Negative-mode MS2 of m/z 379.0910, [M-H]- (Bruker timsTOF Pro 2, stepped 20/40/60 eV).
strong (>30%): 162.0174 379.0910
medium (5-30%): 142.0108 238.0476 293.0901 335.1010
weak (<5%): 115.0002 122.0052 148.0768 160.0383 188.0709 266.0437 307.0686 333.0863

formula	C18H15F3N2O4
smiles	O=C(O)C1CCCN1C(=O)c1ccc(Oc2ccc(C(F)(F)F)cn2)cc1
